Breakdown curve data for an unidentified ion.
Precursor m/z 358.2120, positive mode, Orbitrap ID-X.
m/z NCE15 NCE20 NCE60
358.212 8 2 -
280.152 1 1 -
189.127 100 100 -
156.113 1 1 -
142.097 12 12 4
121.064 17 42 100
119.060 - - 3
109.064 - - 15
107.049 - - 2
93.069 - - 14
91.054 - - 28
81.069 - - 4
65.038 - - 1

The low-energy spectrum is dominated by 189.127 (C13H17O+), the high-energy spectrum by 121.064 (C8H9O+).
Adduct	[M+H]+
Fragments	189.127 C13H17O+, 142.097 C6H12N3O+, 121.064 C8H9O+, 109.064 C7H9O+, 93.069 C7H9+, 91.054 C7H7+
Formula	C20H27N3O3
Smiles	COc1ccccc1C1(C(=O)N2CCN3C(=O)NCC3C2)CCCCC1
